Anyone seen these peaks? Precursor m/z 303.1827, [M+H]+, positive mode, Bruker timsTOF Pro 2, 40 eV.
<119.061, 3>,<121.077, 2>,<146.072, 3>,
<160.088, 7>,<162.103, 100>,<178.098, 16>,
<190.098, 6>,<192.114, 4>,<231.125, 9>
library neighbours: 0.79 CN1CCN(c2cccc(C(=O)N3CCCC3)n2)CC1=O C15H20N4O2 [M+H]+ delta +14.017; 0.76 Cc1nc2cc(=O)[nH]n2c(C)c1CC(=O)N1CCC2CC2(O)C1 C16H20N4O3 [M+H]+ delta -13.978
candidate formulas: C8H24ClFN8O (+2.8 ppm), C16H22N4O2 (+3.8 ppm), C13H26ClF3N2 (+5.8 ppm), C13H23F5N2 (-9.0 ppm); 18 CHNOPSFCl formulas within 10 ppm
formula: C16H22N4O2
fragments: 231.125 C12H15N4O+; 190.098 C10H12N3O+; 178.098 C9H12N3O+; 162.103 C9H12N3+; 160.088 C9H10N3+
smiles: CN1CCN(c2cccc(C(=O)N(C)CC3CC3)n2)CC1=O
